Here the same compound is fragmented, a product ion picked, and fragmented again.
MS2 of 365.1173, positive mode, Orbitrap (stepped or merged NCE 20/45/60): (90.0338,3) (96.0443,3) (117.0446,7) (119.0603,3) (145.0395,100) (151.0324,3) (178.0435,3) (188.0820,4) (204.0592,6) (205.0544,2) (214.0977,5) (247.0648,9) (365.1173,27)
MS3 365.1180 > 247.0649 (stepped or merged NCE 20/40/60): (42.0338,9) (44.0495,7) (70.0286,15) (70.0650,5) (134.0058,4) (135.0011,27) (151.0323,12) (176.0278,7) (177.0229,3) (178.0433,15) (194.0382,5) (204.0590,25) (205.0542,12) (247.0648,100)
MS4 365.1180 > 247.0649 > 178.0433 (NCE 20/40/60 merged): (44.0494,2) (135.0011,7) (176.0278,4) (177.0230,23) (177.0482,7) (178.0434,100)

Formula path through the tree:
C18H17N6OS+ -(C7H6N2)-> C11H11N4OS+ -(C3H3NO)-> C8H8N3S+
{"adduct": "[M+H]+", "formula": "C18H16N6OS", "smiles": "O=C(c1cnc2ccccn12)N1CCN(c2ncnc3ccsc23)CC1", "name": "1-{imidazo[1,2-a]pyridine-3-carbonyl}-4-{thieno[3,2-d]pyrimidin-4-yl}piperazine"}
